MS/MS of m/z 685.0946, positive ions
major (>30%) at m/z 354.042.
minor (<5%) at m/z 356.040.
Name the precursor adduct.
[2M+Na]+
Elemental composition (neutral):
C16H11ClFN3O2
Any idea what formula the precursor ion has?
C32H22Cl2F2N6NaO4+
MS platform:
Bruker timsTOF Pro 2
Which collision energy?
40 eV
Collision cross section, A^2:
240.7
